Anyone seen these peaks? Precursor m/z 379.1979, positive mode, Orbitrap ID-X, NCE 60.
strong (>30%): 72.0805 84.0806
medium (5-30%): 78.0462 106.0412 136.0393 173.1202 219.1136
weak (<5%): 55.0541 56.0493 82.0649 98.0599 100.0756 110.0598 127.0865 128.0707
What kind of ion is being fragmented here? [M+H]+
State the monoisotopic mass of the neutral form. 378.1903
Formula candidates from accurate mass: C24H24F2N2 (-0.3 ppm), C14H22F4N8 (+0.7 ppm), C18H26N4O5 (+0.8 ppm), C11H23F5N8O (-2.3 ppm), C15H30ClF3N2O3 (+2.4 ppm); 33 CHNOPSFCl formulas within 5 ppm
Molecular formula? C18H26N4O5
Write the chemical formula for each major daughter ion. 219.1136 C12H15N2O2+, 136.0393 C7H6NO2+, 106.0412 C7H6O+, 100.0756 C5H10NO+, 84.0806 C5H10N+, 78.0462 C6H6+, 72.0805 C4H10N+, 56.0493 C3H6N+
Classification: Amino acids, peptides, and analogues
SMILES: NC(CCCCNC(=O)OCc1ccc([N+](=O)[O-])cc1)C(=O)N1CCCC1
